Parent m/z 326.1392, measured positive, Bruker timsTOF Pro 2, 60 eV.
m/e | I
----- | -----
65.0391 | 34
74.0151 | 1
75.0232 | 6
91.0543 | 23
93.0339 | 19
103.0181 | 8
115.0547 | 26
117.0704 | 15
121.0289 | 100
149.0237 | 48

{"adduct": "[M+H]+", "formula": "C19H19NO4", "smiles": "C1(Cc2ccccc2)CN(C(=O)c2cccc(C(=O)O)c2)CCO1"}
